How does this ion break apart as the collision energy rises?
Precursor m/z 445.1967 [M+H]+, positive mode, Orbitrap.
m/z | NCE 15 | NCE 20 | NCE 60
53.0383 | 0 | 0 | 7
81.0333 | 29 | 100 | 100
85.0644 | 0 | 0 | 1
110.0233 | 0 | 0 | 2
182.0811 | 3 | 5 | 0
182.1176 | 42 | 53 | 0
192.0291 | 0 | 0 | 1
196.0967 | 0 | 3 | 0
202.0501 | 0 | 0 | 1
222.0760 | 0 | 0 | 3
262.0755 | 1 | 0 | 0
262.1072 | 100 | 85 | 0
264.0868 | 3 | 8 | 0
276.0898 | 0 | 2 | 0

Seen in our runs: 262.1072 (C14H16NO4+) tops the low-energy scan, 81.0333 (C5H5O+) tops the high-energy scan.
Fragments: 262.1072 C14H16NO4+; 182.1176 C10H16NO2+; 81.0333 C5H5O+
Formula: C23H28N2O7
Smiles: COc1cc(NC(=O)C2C3C=CC4(CN(CC5CCCO5)C(=O)C24)O3)cc(OC)c1OC
